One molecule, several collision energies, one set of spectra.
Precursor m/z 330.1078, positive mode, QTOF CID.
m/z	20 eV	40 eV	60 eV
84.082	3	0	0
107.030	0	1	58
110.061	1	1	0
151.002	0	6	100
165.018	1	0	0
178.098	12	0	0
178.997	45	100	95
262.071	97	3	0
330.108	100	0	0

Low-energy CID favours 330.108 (C17H17FN3OS+), whereas high-energy CID favours 151.002 (C8H4FS+).
Question: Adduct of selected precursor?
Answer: [M+H]+
Question: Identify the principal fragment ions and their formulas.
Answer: 262.071 C14H13FNOS+; 178.997 C9H4FOS+; 178.098 C9H12N3O+; 151.002 C8H4FS+
Question: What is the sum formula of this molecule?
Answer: C17H16FN3OS
Question: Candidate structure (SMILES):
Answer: O=C(c1cc2c(F)cccc2s1)N1CCCC(n2cccn2)C1
